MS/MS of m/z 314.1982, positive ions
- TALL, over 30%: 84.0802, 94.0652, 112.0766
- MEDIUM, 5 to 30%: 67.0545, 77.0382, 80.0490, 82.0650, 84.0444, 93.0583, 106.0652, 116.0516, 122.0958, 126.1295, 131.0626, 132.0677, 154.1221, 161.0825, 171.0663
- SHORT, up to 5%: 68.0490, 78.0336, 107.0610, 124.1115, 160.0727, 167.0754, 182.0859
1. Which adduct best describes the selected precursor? [M+H]+
2. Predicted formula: C17H23N5O
3. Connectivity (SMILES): CC(C)N1CCC(C(=O)Nc2cc(-c3ccncc3)n[nH]2)CC1
4. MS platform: Bruker timsTOF Pro 2
5. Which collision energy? 60 eV
6. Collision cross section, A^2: 183.0
